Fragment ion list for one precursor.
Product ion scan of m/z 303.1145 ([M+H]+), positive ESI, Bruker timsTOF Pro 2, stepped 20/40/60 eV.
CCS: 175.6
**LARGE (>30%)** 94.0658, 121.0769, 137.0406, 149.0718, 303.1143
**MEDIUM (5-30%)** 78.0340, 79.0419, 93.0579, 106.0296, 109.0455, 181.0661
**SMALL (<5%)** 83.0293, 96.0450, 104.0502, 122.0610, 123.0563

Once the [M+H]+ adduct is accounted for, M = 303.1145 - 1.0073 = 302.1072 Da.
Accurate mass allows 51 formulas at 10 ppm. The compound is C16H15FN2O3 (+1.8 ppm, 10 rings plus double bonds).
With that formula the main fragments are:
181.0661 C10H10FO2+, loss of C6H6N2O
137.0406 C8H6FO+, loss of C8H10N2O2
109.0455 C7H6F+, loss of C9H10N2O3; fluorobenzyl
79.0419 C5H5N+, loss of C11H11FNO3
78.0340 C5H4N+, loss of C11H12FNO3
Conclusion: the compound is Cc1cccc(C(=O)OCCNC(=O)c2ccncc2)c1F, formula C16H15FN2O3.
